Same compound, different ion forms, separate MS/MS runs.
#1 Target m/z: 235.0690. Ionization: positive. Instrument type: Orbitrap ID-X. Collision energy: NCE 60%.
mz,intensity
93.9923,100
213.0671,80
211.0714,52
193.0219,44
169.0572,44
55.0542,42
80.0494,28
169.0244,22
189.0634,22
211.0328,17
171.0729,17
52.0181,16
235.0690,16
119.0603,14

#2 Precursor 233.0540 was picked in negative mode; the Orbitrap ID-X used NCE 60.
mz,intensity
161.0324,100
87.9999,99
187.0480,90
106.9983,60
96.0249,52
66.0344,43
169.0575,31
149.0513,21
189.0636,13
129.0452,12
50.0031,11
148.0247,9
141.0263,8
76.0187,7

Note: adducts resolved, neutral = 234.0617 from 235.0690 as [M+H]+; 234.0613 from 233.0540 as [M-H]-.
Which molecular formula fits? C9H9F3N2O2. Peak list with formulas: from the [M-H]- precursor, 189.0636 C8H8F3N2-, 187.0480 C8H6F3N2-, 169.0575 C8H7F2N2-, 161.0324 C6H4F3N2-, 149.0513 C8H6FN2-. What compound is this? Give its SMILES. O=C(O)c1c(C(F)(F)F)nc2n1CCCC2.
